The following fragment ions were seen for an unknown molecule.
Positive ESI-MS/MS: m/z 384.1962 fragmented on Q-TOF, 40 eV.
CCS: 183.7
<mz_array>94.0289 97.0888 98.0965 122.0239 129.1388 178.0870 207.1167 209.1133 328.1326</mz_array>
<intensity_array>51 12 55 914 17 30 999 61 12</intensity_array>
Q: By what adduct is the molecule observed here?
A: [M+H]+
Q: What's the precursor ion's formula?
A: C18H30N3O4S+
Q: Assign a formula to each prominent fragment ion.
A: 122.0239 C6H4NO2+; 98.0965 C6H12N+; 94.0289 C5H4NO+
Q: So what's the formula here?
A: C18H29N3O4S
Q: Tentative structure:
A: CC(C)COc1ncccc1C(=O)N1CCCC(CN(C)S(C)(=O)=O)C1
